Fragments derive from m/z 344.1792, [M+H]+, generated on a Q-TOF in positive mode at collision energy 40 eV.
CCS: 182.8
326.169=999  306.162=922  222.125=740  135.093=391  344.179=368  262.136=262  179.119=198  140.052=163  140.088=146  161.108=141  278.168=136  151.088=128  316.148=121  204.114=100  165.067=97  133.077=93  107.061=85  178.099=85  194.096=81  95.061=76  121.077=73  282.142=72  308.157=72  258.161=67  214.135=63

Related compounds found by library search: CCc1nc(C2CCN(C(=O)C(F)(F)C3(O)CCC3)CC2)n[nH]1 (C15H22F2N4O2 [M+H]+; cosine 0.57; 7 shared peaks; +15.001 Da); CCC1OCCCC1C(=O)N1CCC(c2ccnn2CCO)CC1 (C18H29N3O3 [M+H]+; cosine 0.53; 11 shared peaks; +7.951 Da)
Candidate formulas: C16H23F2N3O3 (+3.4 ppm), C13H30ClN3O3S (+6.7 ppm), C12H30N3O4PS (+7.2 ppm), C9H20F3N9O2 (+7.9 ppm), C14H23ClFN7 (+9.2 ppm); 42 CHNOPSFCl formulas within 10 ppm
Deduce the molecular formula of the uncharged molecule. C16H23F2N3O3
Fragment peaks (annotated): 326.169 C16H22F2N3O2+; 316.148 C14H20F2N3O3+; 308.157 C16H20F2N3O+; 282.142 C14H18F2N3O+; 262.136 C14H17FN3O+
Present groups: amide, alcohol, piperidine, pyrazole
Suggested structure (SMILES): O=C(N1CCC(c2ccnn2CCO)CC1)C(F)(F)C1(O)CCC1
